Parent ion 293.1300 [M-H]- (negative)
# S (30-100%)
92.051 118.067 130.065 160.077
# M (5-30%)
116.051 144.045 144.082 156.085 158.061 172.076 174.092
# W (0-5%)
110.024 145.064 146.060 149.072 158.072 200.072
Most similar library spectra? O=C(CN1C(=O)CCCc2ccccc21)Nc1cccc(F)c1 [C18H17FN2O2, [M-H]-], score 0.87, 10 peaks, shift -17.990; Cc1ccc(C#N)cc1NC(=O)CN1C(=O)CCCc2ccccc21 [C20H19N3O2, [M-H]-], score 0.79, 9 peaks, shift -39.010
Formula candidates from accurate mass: C18H18N2O2 (+1.5 ppm), C12H20F2N2O4 (-6.2 ppm), C12H23ClN2O4 (+9.0 ppm); 26 CHNOPSFCl formulas within 10 ppm
Chemical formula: C18H18N2O2
State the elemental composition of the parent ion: C18H17N2O2-
Give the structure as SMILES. O=C1CCCc2ccccc2N1CC(=O)Nc1ccccc1
Q: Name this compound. 2-(2-oxo-2,3,4,5-tetrahydro-1H-1-benzazepin-1-yl)-N-phenylacetamide
Instrument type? Bruker timsTOF Pro 2
Energy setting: 40 eV
CCS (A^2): 173.2
